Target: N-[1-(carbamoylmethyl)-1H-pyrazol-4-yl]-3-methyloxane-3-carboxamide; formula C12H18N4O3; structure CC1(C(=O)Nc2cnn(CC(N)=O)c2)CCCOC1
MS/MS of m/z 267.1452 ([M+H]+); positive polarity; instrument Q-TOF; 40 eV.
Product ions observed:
strong (>30%): 99.081
medium (5-30%): 81.071 96.056 111.067 122.036 222.125
weak (<5%): 108.057 195.113
